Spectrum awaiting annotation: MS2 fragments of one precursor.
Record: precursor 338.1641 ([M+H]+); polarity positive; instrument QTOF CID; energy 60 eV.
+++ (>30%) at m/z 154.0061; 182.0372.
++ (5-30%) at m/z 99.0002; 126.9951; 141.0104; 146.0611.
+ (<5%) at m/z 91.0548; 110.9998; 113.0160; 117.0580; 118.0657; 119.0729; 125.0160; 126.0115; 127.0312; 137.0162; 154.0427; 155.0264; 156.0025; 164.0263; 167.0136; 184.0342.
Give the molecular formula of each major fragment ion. 182.0372 C9H9ClNO+, 154.0061 C7H5ClNO+, 126.9951 C6H4ClO+
Neutral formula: C17H24ClN3O2
Double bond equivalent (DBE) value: 7
Suggested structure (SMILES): CNCC1CCCN(C(=O)CN2CCOc3ccc(Cl)cc32)C1
Compound: 2-(6-chloro-3,4-dihydro-2H-1,4-benzoxazin-4-yl)-1-{3-[(methylamino)methyl]piperidin-1-yl}ethan-1-one
